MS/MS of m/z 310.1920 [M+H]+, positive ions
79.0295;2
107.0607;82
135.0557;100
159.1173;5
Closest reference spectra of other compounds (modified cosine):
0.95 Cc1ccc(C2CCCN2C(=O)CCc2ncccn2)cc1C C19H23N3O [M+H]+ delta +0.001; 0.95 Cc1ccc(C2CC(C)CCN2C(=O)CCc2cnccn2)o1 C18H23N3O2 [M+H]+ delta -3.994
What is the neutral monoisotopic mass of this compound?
309.1841
Anyone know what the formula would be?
C19H23N3O
Loss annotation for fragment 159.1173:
C7H9N3O
Connectivity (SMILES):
C1CCC(c2cc(C)ccc2C)N1C(=O)CCc1cnccn1
Which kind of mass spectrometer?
Bruker timsTOF Pro 2
Energy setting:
40 eV
Collision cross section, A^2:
176.5
